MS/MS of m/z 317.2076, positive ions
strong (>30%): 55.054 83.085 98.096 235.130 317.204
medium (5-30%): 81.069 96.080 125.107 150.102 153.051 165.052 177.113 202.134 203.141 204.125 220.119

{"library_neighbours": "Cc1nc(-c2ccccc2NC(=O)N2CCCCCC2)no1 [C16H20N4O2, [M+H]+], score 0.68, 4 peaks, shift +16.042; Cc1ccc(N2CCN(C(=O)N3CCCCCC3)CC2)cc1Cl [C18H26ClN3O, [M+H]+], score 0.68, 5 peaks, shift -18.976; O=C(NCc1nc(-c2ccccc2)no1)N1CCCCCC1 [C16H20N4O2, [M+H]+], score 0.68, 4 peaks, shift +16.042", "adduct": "[M+H]+", "formula": "C16H24N6O", "smiles": "C1CCCN(c2nc3nonc3nc2N2CCCCCC2)CC1", "instrument": "Orbitrap ID-X", "collision_energy": "NCE 45"}
